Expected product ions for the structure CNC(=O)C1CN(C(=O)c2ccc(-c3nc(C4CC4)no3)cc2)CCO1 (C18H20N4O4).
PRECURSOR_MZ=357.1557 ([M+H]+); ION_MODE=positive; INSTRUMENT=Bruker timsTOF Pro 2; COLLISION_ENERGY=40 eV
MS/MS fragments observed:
{"mz_array": [103.018,104.026,132.021,140.050,157.076,185.071,213.066],
 "intensity_array": [0.05,0.40,0.40,0.04,0.02,0.03,1.00],
 "annotation": ["C7H3O+","","","C10H6N+","C10H9N2+","C11H9N2O+","C12H9N2O2+"]}
CCS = 191.3
